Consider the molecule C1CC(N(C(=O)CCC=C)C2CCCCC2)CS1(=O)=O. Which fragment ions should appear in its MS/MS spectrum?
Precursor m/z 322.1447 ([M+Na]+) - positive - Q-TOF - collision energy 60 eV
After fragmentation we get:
72.081:100[C4H10N+] 110.061:93[C6H8NO+] 178.042:79 136.078:69 98.096:64[C6H12N+] 178.124:60[C11H16NO+] 132.057:56[C9H8O+] 108.080:40[C7H10N+] 82.029:30
